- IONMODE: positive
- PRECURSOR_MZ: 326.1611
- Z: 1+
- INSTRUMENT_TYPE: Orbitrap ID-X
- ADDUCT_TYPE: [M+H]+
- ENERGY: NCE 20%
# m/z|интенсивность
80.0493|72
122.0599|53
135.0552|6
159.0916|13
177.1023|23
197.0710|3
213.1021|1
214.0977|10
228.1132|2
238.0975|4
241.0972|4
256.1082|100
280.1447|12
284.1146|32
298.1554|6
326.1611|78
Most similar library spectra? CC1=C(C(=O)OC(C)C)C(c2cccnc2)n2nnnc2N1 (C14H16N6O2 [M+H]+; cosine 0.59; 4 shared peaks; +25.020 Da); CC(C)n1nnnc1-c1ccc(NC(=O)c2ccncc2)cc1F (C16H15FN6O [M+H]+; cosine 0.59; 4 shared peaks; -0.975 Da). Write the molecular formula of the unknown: C17H19N5O2. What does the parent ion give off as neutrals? C3H6 (propene) to 284.1146. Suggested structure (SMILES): CC(C)n1nnc2ccc(NC(=O)CCn3cccc3)cc2c1=O.
